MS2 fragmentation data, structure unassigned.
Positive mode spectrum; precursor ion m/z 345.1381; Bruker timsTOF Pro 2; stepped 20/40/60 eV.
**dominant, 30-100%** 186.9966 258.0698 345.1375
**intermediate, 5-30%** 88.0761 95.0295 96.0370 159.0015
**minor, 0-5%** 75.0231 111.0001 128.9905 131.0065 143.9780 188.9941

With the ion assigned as [M+H]+, the free molecule has mass 345.1381 - 1.0073 = 344.1308.
Taking C16H22ClFN2O3 from the 69 candidates at 10 ppm (+1.5 ppm error, RDBE 6).
Interpreting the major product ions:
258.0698 C12H14ClFNO2+, loss of morpholine (C4H9NO)
186.9966 C8H5ClFO2+, loss of C8H18N2O
159.0015 C7H5ClFO+, loss of C9H18N2O2
143.9780 C6H2ClFO+, loss of C10H21N2O2
96.0370 C6H5F+, loss of C10H18ClN2O3
95.0295 C6H4F+, loss of C10H19ClN2O3
88.0761 C4H10NO+, loss of C12H13ClFNO2
Substructure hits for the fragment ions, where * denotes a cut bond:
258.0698 *C(C)(C)CNC(=O)c1cc(OC)cc(Cl)c1F
186.9966 *C(=O)c1cc(OC)cc(Cl)c1F
159.0015 *c1cc(OC)cc(Cl)c1F
143.9780 *Oc1cc(*)c(F)c(Cl)c1
Verdict: 3-chloro-2-fluoro-5-methoxy-N-[2-methyl-2-(morpholin-4-yl)propyl]benzamide, formula C16H22ClFN2O3, SMILES COc1cc(Cl)c(F)c(C(=O)NCC(C)(C)N2CCOCC2)c1.
